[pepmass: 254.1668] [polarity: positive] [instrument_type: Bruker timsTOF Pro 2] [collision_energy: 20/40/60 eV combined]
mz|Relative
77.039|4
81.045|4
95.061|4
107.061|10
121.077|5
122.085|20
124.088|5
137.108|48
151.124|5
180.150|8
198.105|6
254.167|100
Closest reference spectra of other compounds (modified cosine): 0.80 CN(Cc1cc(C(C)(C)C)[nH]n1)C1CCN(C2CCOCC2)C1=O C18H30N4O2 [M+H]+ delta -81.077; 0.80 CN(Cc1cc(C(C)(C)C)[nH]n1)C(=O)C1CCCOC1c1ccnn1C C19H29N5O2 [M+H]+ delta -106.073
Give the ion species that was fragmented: [M+H]+
MONOISOTOPIC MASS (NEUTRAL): 253.1590
Possible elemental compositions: C13H20FN3O (+1.9 ppm), C10H21F2N3O2 (-2.6 ppm), C13H23N3S (-6.9 ppm), C8H23N5O2S (+9.0 ppm); 9 CHNOPSFCl formulas within 10 ppm
MolecularFormula: C13H20FN3O
Elemental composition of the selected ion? C13H21FN3O+
Neutral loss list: C4H8 (butene) to 198.105
What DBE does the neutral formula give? 5
Structure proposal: CC(C)(C)c1cc2n(n1)CCN(C(=O)CCF)C2
What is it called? 1-{2-tert-butyl-4H,5H,6H,7H-pyrazolo[1,5-a]pyrazin-5-yl}-3-fluoropropan-1-one
